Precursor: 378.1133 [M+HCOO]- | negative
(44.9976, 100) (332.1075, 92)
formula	C16H19N3O3S
neutral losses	CH2O2 (formic acid from the adduct) to 332.1075
smiles	C1CC(CNC(=O)c2ccc3ncsc3c2)CCN1C(=O)OC
instrument	Orbitrap ID-X
collision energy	NCE 15
